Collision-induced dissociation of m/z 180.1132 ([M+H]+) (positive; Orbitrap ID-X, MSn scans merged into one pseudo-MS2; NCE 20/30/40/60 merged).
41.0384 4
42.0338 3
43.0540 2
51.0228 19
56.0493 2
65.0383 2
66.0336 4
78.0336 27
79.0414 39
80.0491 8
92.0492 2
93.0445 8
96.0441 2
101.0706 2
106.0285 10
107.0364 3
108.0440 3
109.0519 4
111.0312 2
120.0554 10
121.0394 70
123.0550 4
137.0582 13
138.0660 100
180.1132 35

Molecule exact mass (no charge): 179.1059
What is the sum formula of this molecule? C9H13N3O
Class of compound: Pyridines and derivatives / Pyridinecarboxylic acids and derivatives
So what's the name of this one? iproniazid
Structure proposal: c1cc(C(=O)NNC(C)C)ccn1
